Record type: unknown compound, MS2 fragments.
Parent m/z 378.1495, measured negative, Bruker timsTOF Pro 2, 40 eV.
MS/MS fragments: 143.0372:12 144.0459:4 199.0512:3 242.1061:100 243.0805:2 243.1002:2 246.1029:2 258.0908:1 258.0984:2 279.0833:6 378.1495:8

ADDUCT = [M-H]-
FRAGMENTS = 242.1061 C14H14N2O2-, 144.0459 C9H6NO-
FORMULA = C18H25N3O4S
RDBE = 8
GROUPS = amide, phenol, sulfonamide, benzene ring, pyridine
SMILES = CCN(CC)S(=O)(=O)c1ccc2nc(O)cc(C(=O)NCC(C)C)c2c1
